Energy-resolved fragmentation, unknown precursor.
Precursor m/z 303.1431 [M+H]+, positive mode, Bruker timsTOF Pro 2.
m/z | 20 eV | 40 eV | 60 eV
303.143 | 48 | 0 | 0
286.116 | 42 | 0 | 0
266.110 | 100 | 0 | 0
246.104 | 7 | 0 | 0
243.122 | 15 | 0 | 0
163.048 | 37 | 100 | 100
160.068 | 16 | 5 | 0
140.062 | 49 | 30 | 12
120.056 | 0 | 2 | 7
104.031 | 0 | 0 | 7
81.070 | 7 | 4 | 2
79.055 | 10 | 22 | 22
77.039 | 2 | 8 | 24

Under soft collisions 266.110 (C13H14F2N3O+) leads; under hard collisions 163.048 (C6H6F3N2+) leads.
Q: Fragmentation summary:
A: 286.116 C13H15F3N3O+; 266.110 C13H14F2N3O+; 243.122 C13H15N4O+; 163.048 C6H6F3N2+; 160.068 C6H8F2N3+; 140.062 C6H7FN3+; 79.055 C6H7+
Q: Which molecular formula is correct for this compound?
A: C13H17F3N4O
Q: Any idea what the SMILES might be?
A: C(NC(=O)C1CC(N)C2CC12)c1c(C(F)(F)F)cnn1C
